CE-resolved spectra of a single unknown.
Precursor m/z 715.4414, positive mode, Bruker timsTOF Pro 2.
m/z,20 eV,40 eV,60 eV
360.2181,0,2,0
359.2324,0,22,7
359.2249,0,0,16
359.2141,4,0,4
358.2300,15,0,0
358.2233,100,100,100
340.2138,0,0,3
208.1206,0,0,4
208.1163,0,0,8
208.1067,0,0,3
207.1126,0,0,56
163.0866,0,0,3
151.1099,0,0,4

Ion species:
[2M+H]+
Write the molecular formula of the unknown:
C19H27N5O2
Please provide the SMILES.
CCn1nc(C(=O)NCc2ccnc(N(C)C)c2)c2c1C(C)OC(C)C2
